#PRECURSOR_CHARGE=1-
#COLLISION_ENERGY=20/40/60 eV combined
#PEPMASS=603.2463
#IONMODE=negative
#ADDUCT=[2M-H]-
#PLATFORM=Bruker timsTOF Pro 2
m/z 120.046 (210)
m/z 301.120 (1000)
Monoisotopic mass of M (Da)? 302.1267. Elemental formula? C16H18N2O4. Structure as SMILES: CCc1noc(CC)c1CNC(=O)c1cccc(C(=O)O)c1.
